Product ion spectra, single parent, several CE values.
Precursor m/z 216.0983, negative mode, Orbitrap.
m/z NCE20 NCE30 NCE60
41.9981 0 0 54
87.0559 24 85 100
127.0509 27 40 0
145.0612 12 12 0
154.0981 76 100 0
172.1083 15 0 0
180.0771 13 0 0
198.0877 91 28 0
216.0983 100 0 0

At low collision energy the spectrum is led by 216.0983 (C8H14N3O4-); at high energy, 87.0559 (C3H7N2O-) takes over.
Adduct	[M-H]-
Formula	C8H15N3O4
Smiles	CC(N)C(=O)NC(CCC(N)=O)C(=O)O
Name	l-Alanyl-l-glutamine
